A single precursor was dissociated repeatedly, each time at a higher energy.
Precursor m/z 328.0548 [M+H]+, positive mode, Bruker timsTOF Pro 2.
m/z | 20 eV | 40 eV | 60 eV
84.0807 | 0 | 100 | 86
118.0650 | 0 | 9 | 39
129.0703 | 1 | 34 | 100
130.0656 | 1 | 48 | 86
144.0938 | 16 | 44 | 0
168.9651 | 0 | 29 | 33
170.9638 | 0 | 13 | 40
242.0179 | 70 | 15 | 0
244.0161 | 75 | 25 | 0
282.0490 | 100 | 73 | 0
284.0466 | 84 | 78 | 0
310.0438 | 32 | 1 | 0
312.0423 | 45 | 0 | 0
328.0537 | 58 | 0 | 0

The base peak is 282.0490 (C13H17BrNO+) when the collision energy is low and 129.0703 (C10H9+) when it is high.
What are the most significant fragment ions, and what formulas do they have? 310.0438 C14H17BrNO2+, 282.0490 C13H17BrNO+, 242.0179 C10H13BrNO+, 168.9651 C7H6Br+, 130.0656 C9H8N+, 129.0703 C10H9+, 118.0650 C8H8N+, 84.0807 C5H10N+. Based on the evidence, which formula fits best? C14H18BrNO3. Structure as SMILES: c1ccc(C2CN(C(=O)C(C)(C)O)CCO2)c(Br)c1.
